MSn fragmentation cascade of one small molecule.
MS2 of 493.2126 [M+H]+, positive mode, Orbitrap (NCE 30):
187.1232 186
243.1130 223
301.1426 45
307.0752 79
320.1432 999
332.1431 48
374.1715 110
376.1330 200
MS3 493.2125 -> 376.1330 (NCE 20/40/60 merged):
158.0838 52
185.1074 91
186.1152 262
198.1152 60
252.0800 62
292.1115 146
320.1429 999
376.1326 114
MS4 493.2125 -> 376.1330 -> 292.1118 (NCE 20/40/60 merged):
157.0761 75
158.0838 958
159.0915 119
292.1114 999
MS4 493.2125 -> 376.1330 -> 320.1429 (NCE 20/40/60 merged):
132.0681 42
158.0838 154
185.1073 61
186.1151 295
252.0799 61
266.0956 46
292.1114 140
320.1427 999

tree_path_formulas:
C23H33N4O6S+ -(C5H11NO2)-> C18H22N3O4S+ -(C4H4O2)-> C14H18N3O2S+
C23H33N4O6S+ -(C5H11NO2)-> C18H22N3O4S+ -(C2O2)-> C16H22N3O2S+
FORMULA	C23H32N4O6S
SMILES	C1(=O)C2CCCCN2c2ccc(S(=O)(=O)N3CCCC3)cc2N1CC(=O)NCC1COCCO1
